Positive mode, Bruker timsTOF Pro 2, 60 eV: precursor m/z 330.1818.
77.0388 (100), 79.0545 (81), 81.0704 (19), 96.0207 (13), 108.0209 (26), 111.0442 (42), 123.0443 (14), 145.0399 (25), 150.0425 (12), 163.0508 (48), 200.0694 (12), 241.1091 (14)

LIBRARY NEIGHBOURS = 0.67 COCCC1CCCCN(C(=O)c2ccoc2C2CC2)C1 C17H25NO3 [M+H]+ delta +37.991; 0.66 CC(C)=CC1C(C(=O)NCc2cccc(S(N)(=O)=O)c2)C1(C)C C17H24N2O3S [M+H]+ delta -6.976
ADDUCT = [M+H]+
FORMULA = C18H23N3O3
FRAGMENTS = 241.1091 C15H15NO2+; 200.0694 C12H10NO2+; 163.0508 C8H7N2O2+; 145.0399 C8H5N2O+; 123.0443 C7H7O2+; 81.0704 C6H9+; 79.0545 C6H7+; 77.0388 C6H5+
RDBE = 9
SMILES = CCCOc1ccc(-c2noc(C3CC(N)C4CC34)n2)cc1OC
